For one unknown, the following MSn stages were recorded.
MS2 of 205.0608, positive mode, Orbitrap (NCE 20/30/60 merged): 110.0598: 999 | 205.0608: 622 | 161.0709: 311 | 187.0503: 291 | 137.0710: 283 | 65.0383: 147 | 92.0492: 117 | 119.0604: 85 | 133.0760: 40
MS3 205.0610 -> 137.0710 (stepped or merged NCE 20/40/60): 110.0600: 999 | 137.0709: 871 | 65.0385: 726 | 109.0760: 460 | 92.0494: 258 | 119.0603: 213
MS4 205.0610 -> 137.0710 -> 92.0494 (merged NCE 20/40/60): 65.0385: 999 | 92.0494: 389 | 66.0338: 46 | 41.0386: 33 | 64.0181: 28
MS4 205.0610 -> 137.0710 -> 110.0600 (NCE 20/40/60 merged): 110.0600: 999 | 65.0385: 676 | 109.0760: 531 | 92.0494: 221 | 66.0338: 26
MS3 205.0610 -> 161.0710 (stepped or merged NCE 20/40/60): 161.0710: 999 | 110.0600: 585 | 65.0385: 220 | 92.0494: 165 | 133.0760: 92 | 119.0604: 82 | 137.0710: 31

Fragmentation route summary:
C10H9N2O3+ -(CO2)-> C9H9N2O+
1. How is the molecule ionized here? [M+H]+
2. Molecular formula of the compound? C10H8N2O3
3. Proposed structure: Cc1ccn2c(=O)c(C(=O)O)cnc2c1
